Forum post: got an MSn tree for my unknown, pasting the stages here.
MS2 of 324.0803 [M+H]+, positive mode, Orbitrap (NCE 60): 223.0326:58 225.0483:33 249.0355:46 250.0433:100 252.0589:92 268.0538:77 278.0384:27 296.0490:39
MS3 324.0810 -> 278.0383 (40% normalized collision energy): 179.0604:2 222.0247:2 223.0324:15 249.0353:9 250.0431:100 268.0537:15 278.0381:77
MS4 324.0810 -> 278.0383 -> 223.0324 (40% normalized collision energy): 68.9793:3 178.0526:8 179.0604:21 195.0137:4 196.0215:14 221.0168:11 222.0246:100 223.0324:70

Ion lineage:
C17H14N3O2S+ -(C2H6O)-> C15H8N3OS+ -(C2HNO)-> C13H7N2S+
What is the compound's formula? C17H13N3O2S. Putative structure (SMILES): CCOC(=O)c1sc2nccc3c2c1N=CN3c1ccccc1.
